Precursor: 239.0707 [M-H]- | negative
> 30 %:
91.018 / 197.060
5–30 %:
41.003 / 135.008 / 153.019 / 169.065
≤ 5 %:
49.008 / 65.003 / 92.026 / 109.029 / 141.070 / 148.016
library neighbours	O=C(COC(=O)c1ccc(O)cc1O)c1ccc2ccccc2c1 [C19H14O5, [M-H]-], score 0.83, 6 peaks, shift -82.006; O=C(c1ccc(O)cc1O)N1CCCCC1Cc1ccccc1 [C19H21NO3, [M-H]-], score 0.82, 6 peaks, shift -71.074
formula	C15H12O3
precursor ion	C15H11O3-
class	Phenylpropanoids and polyketides / Flavonoids
np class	Shikimates and Phenylpropanoids / Flavonoids
name	7-hydroxyflavanone
smiles	O=C1CC(c2ccccc2)Oc2cc(O)ccc21
instrument	Orbitrap ID-X
collision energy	60% (normalized)
